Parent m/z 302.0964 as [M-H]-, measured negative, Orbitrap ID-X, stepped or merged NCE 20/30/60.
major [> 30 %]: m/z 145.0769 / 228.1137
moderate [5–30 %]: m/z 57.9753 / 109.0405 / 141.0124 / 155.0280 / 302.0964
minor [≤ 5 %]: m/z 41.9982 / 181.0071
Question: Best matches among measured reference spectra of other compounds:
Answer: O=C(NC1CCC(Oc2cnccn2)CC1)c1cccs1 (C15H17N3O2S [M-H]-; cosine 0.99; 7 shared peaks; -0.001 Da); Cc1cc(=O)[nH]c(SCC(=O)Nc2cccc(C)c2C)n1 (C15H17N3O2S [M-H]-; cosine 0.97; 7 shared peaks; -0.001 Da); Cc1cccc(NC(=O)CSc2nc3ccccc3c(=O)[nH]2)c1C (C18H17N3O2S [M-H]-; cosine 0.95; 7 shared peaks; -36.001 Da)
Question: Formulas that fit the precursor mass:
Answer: C15H17N3O2S (-1.6 ppm), C10H17F4N3OS (+2.7 ppm), C15H14F5N (-3.2 ppm), C8H17N9S2 (-3.8 ppm), C16H18NO3P (+4.1 ppm); 23 CHNOPSFCl formulas within 5 ppm
Question: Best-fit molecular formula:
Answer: C15H17N3O2S
Question: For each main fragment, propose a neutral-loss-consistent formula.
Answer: 155.0280 C6H7N2OS-; 141.0124 C5H5N2OS-; 109.0405 C5H5N2O-; 57.9753 CNS-; 41.9982 CNO-
Question: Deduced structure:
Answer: Cc1ccc(C)c(NC(=O)CSc2nc(=O)cc(C)[nH]2)c1
